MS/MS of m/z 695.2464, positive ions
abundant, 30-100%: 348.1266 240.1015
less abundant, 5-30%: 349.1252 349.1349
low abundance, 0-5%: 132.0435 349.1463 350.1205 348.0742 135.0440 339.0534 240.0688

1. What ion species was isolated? [2M+H]+
2. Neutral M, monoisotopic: 347.1191
3. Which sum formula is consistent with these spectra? C18H21NO4S
4. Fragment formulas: 348.1266 C18H22NO4S+, 240.1015 C15H14NO2+
5. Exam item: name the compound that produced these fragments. 4-methoxy-N-{3-[(propane-2-sulfonyl)methyl]phenyl}benzamide
6. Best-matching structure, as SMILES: COc1ccc(C(=O)Nc2cccc(CS(=O)(=O)C(C)C)c2)cc1
7. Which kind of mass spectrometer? Bruker timsTOF Pro 2
8. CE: 40 eV
9. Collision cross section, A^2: 249.6
